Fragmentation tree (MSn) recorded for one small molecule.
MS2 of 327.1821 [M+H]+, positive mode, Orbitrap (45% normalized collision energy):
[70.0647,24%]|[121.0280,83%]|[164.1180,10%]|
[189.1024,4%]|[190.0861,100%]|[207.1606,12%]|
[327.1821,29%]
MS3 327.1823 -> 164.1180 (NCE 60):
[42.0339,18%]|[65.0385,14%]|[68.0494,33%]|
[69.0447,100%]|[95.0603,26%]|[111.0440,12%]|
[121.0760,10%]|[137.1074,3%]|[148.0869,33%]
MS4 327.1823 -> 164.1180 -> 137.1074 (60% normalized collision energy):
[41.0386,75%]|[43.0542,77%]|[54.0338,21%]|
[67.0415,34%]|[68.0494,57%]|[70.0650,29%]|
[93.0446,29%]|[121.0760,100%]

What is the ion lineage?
C18H23N4O2+ -(C9H9NO2)-> C9H14N3+ -(CHN)-> C8H13N2+
1. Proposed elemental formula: C18H22N4O2
2. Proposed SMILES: n1c(N2CCN(C(=O)c3cccc(O)c3)CC2)ccnc1C(C)C
